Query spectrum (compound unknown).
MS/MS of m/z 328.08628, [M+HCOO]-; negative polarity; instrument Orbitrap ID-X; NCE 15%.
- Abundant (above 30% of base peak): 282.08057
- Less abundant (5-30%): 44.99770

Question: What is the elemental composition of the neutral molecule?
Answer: C13H17NO4S
Question: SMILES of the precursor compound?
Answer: Cc1ccc(C(=O)NC2CCOC2)cc1S(C)(=O)=O
